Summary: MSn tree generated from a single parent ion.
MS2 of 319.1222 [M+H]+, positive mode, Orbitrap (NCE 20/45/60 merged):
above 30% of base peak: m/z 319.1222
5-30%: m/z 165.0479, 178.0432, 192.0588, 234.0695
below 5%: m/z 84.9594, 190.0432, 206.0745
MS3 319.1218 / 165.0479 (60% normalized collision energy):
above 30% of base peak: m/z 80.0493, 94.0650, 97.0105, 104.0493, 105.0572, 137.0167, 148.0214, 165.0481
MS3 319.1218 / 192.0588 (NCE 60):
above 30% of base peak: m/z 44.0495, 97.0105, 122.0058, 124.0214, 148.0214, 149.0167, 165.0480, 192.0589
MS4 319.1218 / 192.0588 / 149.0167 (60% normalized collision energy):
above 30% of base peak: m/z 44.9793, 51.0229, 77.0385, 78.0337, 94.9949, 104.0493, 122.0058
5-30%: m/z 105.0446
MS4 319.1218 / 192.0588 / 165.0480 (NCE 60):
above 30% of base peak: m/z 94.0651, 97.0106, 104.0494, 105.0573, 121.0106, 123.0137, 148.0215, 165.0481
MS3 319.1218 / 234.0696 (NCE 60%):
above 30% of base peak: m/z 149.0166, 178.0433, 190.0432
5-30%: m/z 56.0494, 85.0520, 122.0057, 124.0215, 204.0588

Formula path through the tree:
C15H19N4O2S+, minus C6H9NO2 gives C9H10N3S+, minus C2H5N gives C7H5N2S+
C15H19N4O2S+, minus C6H9NO2 gives C9H10N3S+, minus CHN gives C8H9N2S+
C15H19N4O2S+, minus C4H7NO gives C11H12N3OS+
Formula:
C15H18N4O2S
Structure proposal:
C1COC(C(=O)NC2CC2)CN1c1ncnc2c(C)csc12
